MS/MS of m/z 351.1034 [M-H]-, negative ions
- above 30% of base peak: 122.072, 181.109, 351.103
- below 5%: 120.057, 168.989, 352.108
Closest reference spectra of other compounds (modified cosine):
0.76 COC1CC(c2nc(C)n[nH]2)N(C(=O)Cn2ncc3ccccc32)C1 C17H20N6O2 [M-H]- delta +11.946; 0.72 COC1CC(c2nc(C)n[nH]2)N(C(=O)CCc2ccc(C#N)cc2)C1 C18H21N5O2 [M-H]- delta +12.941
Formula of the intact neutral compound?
C16H18ClFN4O2
Main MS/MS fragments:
181.109 C8H13N4O-, 122.072 C6H8N3-
Proposed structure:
Cc1n[nH]c(C2CCC(CNC(=O)Cc3ccc(F)cc3Cl)O2)n1
MS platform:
Bruker timsTOF Pro 2
CE:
20/40/60 eV combined
Collision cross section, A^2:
186.4
